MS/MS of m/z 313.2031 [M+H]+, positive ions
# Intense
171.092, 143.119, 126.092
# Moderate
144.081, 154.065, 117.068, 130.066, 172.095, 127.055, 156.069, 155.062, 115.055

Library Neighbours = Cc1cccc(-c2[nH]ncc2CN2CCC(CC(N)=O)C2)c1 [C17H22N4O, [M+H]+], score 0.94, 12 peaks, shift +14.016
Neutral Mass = 312.1950
Formula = C18H24N4O
Precursor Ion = C18H25N4O+
Fragments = 171.092 C11H11N2+; 143.119 C7H15N2O+; 126.092 C7H12NO+
Smiles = Cc1cccc(-c2[nH]ncc2CN2CCCC(CC(N)=O)C2)c1
Instrument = Bruker timsTOF Pro 2
Collision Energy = 20/40/60 eV combined
Ccs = 173.7
